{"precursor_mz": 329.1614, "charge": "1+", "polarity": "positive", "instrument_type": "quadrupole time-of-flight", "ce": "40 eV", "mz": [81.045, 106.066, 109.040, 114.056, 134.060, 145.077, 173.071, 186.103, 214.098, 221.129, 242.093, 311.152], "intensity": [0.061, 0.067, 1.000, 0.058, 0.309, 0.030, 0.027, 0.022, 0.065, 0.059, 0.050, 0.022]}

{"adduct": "[M+H]+", "formula": "C17H20N4O3", "name": "2-methyl-N-[4-methyl-3-(morpholine-4-carbonyl)phenyl]-1H-imidazole-4-carboxamide", "smiles": "Cc1nc(C(=O)Nc2ccc(C)c(C(=O)N3CCOCC3)c2)c[nH]1"}
